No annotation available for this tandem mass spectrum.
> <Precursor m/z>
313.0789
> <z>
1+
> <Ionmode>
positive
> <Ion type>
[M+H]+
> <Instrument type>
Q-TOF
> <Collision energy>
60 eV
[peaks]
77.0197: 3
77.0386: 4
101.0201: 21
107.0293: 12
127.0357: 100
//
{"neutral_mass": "312.0710", "precursor_ion": "C17H11F2N2O2+", "formula": "C17H10F2N2O2", "groups": "benzene ring; furan; pyrimidine; aryl fluoride", "smiles": "O=c1c2oc3ccccc3c2ncn1Cc1ccc(F)c(F)c1"}
